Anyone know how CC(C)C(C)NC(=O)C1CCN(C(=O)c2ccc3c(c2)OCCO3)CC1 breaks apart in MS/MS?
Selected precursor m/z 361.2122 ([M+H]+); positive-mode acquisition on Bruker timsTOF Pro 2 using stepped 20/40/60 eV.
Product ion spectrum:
(163.0402,100)
(361.2128,28)
(135.0446,14)
(107.0129,11)
(111.0921,2)
Ion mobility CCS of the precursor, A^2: 193.3
